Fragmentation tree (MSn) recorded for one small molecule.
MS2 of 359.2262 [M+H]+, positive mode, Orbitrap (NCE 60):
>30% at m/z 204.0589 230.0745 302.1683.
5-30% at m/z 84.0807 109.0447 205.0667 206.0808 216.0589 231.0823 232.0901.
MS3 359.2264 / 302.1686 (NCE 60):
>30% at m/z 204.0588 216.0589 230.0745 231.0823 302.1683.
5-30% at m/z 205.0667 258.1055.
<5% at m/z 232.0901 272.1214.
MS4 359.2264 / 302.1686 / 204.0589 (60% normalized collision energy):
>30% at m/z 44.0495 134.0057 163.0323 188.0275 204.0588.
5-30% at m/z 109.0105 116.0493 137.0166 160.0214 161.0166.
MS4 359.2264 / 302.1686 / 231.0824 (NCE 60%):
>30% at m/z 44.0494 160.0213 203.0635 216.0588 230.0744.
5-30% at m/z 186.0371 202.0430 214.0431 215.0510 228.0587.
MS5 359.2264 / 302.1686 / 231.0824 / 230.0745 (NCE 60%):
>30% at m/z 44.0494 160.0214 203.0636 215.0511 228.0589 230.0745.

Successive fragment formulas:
C20H31N4S+, minus C3H7N gives C17H24N3S+, minus C7H14 gives C10H10N3S+
C20H31N4S+, minus C3H7N gives C17H24N3S+, minus C5H11 gives C12H13N3S+, minus H gives C12H12N3S+
- Which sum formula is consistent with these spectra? C20H30N4S
- 2D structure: CC(C)(CC)C1CCc2sc3ncnc(N4CCN(C)CC4)c3c2C1
- Structure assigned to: 4-(4-methyl-1-piperazinyl)-6-tert-pentyl-5,6,7,8-tetrahydro[1]benzothieno[2,3-d]pyrimidine
